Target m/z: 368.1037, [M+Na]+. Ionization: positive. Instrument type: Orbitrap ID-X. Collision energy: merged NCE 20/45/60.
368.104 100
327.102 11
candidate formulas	C17H19N3O3S (-0.7 ppm), C17H16F5NO (-2.1 ppm), C17H17ClFN5 (-3.4 ppm); 36 CHNOPSFCl formulas within 5 ppm
formula	C17H19N3O3S
fragments	327.102 C15H18N3NaO2S+
smiles	CCOC(=O)CCCSc1ccc(NC(=O)c2ccccc2)nn1
